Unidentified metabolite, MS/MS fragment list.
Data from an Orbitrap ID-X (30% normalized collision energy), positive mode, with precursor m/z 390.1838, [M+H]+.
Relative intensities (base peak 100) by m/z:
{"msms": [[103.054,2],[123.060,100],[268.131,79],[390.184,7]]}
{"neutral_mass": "389.1764", "precursor_ion": "C21H21FN7+", "fragments": "268.131 C13H14N7+, 123.060 C8H8F+", "formula": "C21H20FN7", "rdbe": "15", "groups": "benzene ring; pyridine; pyrazole; aryl fluoride", "smiles": "c1nn(C)cc1-c1cc(Nc2cnccn2)nc(NC(C)c2ccc(F)cc2)c1", "name": "ilginatinib"}
